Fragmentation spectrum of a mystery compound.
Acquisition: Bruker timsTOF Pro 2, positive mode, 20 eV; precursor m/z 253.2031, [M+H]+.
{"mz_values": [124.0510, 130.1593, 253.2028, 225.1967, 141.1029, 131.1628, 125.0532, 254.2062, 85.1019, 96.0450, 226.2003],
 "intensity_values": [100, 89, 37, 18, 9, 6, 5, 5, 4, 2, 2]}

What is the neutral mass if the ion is [M+H]+? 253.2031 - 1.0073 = 252.1958 Da.
At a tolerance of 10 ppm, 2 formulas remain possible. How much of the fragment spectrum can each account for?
C10H25FN4O2 -1.3 ppm, 37%
C13H24N4O +3.2 ppm, 91%
C13H24N4O accounts for the largest share of fragment intensity and is selected (+3.2 ppm, RDBE 4).
My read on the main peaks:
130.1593 C8H20N+, loss of C5H5N3O
124.0510 C5H6N3O+, loss of C8H19N
85.1019 C6H13+, loss of C7H12N4O
Structure: CCC(CC)CN(CC)C(=O)CCc1c[nH]nn1 (C13H24N4O).
